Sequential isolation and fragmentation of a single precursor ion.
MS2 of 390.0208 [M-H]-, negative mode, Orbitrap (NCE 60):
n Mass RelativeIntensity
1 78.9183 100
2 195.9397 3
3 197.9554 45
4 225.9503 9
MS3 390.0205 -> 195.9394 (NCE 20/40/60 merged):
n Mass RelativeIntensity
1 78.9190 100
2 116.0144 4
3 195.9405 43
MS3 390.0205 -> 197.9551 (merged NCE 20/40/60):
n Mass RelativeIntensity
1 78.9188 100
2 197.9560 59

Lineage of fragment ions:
C15H13BrN5O3- -(C8H10N4O2)-> C7H3BrNO-
C15H13BrN5O3- -(C8H8N4O2)-> C7H5BrNO-
Formula: C15H14BrN5O3
Smiles: O=C1COc2cc(Br)cc(C(=O)NCc3nncn3C3CC3)c2N1
